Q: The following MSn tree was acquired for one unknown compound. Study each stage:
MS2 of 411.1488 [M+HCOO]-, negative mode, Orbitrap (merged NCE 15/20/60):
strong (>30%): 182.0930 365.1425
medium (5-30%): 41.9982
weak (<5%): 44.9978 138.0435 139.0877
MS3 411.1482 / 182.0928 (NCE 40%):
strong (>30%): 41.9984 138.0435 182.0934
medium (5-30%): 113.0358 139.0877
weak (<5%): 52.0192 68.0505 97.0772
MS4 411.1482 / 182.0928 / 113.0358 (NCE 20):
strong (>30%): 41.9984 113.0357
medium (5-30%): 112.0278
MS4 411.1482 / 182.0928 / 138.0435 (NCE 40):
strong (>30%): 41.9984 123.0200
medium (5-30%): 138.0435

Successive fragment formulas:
C18H21F2N4O5-, minus C10H9F2NO3 gives C8H12N3O2-, minus C4H7N gives C4H5N2O2-
C18H21F2N4O5-, minus C10H9F2NO3 gives C8H12N3O2-, minus C2H6N gives C6H6N2O2-
Question: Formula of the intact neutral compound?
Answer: C17H20F2N4O3
Question: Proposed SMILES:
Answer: C1CN(C(=O)NC(C)c2cccc(F)c2F)CCC12NC(=O)N(C)C2=O
